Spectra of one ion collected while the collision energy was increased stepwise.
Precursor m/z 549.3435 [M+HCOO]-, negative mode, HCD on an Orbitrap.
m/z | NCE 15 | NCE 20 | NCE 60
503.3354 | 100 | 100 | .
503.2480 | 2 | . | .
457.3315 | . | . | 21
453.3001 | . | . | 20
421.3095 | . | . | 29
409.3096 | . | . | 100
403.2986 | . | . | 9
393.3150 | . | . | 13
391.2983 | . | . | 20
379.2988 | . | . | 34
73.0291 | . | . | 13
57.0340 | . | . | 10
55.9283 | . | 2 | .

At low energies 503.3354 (C30H47O6-) dominates the spectrum; 409.3096 (C28H41O2-) does so at high energies.
Molecular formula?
C30H48O6
Class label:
Triterpenoids
Name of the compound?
arjungenin
Which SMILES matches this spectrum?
CC1(C)CCC2(C(=O)O)CCC3(C)C(=CCC4C5(C)CC(O)C(O)C(C)(CO)C5CCC43C)C2C1O
Where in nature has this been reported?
Vochysia divergens, Terminalia engleri, Terminalia chebula, among others
